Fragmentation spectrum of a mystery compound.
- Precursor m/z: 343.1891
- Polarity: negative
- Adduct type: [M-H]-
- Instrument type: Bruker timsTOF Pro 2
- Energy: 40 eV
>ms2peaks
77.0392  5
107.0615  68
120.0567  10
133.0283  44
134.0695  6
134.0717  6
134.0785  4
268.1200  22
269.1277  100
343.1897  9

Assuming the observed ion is [M-H]-, M is 343.1891 + 1.0073 = 344.1964 Da.
Accurate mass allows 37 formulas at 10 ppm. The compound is C17H24N6O2 (+0.9 ppm, 9 rings plus double bonds).
Going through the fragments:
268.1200 C14H14N5O-, loss of C3H9NO
134.0717 C7H8N3-, loss of C10H15N3O2
120.0567 C6H6N3-, loss of C11H17N3O2
107.0615 C6H7N2-, loss of C11H16N4O2
Structural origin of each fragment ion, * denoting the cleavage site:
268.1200 *C(CNC(=O)c1n[nH]c2c1CCC2)C(*)c1cncn1C
134.0717 *CN(C)C(*)c1cncn1C
120.0567 *C(c1cncn1C)N(*)C
107.0615 *c1n[nH]c2c1CCC2
We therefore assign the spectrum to CN1CCOC(CNC(=O)c2n[nH]c3c2CCC3)C1c1cncn1C, a compound of formula C17H24N6O2.
